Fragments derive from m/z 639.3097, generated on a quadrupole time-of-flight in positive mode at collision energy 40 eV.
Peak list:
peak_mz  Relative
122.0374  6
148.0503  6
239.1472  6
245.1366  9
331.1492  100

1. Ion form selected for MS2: [2M+Na]+
2. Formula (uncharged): C13H20N6O3
3. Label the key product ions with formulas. 331.1492 C13H20N6NaO3+
4. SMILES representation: N(C(=O)c1cn(Cc2noc(C)n2)nn1)C(CO)C(C)(C)C
